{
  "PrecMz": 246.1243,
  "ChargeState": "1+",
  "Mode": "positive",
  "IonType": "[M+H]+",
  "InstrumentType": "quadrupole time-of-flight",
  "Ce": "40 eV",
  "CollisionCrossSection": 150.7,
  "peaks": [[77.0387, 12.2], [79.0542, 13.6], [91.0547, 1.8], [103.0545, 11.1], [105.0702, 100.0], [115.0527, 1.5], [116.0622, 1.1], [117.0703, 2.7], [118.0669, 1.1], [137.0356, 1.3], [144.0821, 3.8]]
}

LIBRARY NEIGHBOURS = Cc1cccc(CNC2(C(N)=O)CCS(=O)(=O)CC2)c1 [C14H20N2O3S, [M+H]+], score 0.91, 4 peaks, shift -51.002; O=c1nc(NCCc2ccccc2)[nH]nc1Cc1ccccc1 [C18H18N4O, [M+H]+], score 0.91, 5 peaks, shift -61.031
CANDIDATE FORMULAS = C5H17ClFN7O (+1.3 ppm), C13H15N3O2 (+2.4 ppm), C11H20NO3P (-4.3 ppm), C10H19ClF3N (+4.9 ppm); 10 CHNOPSFCl formulas within 10 ppm
FORMULA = C13H15N3O2
DIAGNOSTIC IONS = 77.0387 = phenyl
GROUPS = urea, benzene ring
SMILES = Cc1ccc(CNC(=O)Nc2cc(C)on2)cc1
